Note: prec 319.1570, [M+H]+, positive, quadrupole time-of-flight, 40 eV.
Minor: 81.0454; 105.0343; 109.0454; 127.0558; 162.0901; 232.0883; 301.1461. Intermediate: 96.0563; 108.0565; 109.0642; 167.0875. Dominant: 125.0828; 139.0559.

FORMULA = C16H19FN4O2
SMILES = COc1ccc(CC(C)C(=O)NCc2nccc(N)n2)cc1F
